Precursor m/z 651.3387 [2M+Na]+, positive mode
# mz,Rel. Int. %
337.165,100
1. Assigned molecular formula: C17H22N4O2
2. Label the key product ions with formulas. 337.165 C17H22N4NaO2+
3. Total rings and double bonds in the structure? 9
4. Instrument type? Bruker timsTOF Pro 2
5. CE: 40 eV
6. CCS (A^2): 261.0
